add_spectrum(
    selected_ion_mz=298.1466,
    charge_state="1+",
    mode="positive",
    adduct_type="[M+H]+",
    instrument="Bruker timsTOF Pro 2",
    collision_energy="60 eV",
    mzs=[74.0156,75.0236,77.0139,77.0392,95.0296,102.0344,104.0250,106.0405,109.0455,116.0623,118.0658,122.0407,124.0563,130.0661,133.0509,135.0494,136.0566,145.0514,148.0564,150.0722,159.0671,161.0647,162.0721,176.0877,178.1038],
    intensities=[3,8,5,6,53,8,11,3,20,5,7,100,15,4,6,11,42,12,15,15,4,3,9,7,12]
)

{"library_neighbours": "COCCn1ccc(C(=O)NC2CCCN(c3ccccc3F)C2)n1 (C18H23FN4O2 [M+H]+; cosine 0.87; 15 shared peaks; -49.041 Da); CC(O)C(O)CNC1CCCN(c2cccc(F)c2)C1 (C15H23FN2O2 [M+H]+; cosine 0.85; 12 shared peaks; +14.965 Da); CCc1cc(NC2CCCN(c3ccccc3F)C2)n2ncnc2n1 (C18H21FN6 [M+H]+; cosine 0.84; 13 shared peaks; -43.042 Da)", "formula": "C16H16FN5", "precursor_ion": "C16H17FN5+", "fragments": "148.0564 C9H7FN+; 136.0566 C8H7FN+; 122.0407 C7H5FN+; 109.0455 C7H6F+; 95.0296 C6H4F+", "smiles": "N#Cc1cnc(NC2CCCN(c3ccccc3F)C2)cn1"}
